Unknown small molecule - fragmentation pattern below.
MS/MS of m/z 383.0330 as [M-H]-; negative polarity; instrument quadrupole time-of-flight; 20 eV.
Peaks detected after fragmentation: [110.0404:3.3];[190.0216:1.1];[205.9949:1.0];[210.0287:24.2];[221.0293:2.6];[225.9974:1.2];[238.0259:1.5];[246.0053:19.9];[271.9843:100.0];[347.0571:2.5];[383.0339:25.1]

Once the [M-H]- adduct is accounted for, M = 383.0330 + 1.0073 = 384.0403 Da.
With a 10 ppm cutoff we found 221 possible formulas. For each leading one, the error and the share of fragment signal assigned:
C16H9ClF4N4O +0.5 ppm, 100%
C18H15ClF2O3S +1.1 ppm, 100%
C18H13Cl2F3N2 -1.3 ppm, 100%
The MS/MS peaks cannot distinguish C16H9ClF4N4O from C18H13Cl2F3N2. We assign C16H9ClF4N4O (+0.5 ppm error, RDBE 12).
Sub-formulas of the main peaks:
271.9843 C10H2ClF3N3O-, loss of C6H6FN
246.0053 C9H4ClF3N3-, loss of C7H4FNO
210.0287 C9H3F3N3-, loss of C7H5ClFNO
110.0404 C6H5FN-, loss of C10H3ClF3N3O
Assigned: 1-(3-chloropyridin-2-yl)-N-(3-fluorophenyl)-5-(trifluoromethyl)-1H-pyrazole-4-carboxamide / C16H9ClF4N4O / O=C(Nc1cccc(F)c1)c1cnn(-c2ncccc2Cl)c1C(F)(F)F
